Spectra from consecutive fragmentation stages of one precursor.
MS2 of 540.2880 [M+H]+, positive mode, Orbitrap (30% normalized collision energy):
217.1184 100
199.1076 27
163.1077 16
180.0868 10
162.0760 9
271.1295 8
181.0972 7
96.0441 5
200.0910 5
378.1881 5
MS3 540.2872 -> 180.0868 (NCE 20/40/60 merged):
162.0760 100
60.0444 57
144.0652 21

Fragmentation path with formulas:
C21H42N5O11+ -(C15H28N4O6)-> C6H14NO5+
FORMULA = C21H41N5O11
CLASS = Carbohydrates and carbohydrate conjugates
NAME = apramycin
SMILES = CNC1C(OC2OC(CO)C(N)C(O)C2O)OC2CC(N)C(OC3C(N)CC(N)C(O)C3O)OC2C1O
MAIN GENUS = Streptomyces
